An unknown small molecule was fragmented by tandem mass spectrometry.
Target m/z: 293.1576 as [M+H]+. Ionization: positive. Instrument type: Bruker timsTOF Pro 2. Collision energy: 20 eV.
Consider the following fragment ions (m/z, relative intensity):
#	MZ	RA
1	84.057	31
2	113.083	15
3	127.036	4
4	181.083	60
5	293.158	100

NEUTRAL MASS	292.1500
FRAGMENTS	181.083 C11H11F2+; 127.036 C7H5F2+; 113.083 C4H9N4+; 84.057 C3H6N3+
FORMULA	C15H18F2N4
RDBE	8
GROUPS	secondary amine, benzene ring, aryl fluoride
SMILES	Cn1nncc1CNC1(c2ccc(F)cc2F)CCCC1
